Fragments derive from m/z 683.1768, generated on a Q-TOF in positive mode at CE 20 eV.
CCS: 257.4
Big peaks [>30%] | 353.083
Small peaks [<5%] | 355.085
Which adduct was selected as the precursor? [2M+Na]+
Which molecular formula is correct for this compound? C16H12F2N4O2
